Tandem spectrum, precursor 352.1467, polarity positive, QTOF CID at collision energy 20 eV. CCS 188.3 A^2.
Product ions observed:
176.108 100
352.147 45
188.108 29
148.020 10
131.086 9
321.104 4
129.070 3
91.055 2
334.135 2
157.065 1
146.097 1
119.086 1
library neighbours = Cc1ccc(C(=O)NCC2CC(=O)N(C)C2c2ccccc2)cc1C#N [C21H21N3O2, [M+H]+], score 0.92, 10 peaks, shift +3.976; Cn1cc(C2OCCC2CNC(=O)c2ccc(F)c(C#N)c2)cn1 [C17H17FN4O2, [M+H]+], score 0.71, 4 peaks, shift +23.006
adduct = [M+H]+
neutral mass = 351.1383
formula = C20H18FN3O2
precursor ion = C20H19FN3O2+
fragments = 321.104 C19H14FN2O2+, 176.108 C11H14NO+, 148.020 C8H3FNO+
smiles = CN1C(=O)CC(CNC(=O)c2ccc(F)c(C#N)c2)C1c1ccccc1
